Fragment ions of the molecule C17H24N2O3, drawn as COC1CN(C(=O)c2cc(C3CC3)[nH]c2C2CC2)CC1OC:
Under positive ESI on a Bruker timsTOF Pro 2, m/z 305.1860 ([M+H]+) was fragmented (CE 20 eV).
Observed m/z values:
100.040,10% C4H6NO2+
126.056,2% C6H8NO2+
146.097,8% C10H12N+
158.082,9% C7H12NO3+
174.092,100% C11H12NO+
176.107,6% C11H14NO+
305.187,24% C17H25N2O3+
